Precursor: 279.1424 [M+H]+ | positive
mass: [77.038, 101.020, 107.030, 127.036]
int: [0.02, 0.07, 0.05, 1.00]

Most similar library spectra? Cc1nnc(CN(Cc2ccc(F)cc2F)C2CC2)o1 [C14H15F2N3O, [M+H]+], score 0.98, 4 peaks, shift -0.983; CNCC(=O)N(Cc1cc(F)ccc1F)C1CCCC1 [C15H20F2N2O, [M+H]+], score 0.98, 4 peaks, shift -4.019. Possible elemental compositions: C14H16F2N4 (+3.0 ppm), C16H22O2S (+3.9 ppm), C8H19ClN8O (-6.9 ppm), C13H26O2S2 (-8.3 ppm), C9H19FN6OS (+9.4 ppm); 17 CHNOPSFCl formulas within 10 ppm. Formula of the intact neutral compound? C14H16F2N4. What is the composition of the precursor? C14H17F2N4+. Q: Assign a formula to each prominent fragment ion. 127.036 C7H5F2+; 107.030 C7H4F+. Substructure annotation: tertiary amine, benzene ring, piperidine, aryl fluoride. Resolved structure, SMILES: Fc1cccc(F)c1CN1CCCCC1c1nc[nH]n1. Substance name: 1-[(2,6-difluorophenyl)methyl]-2-(1H-1,2,4-triazol-3-yl)piperidine. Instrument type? Bruker timsTOF Pro 2. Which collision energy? 60 eV. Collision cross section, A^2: 156.4.
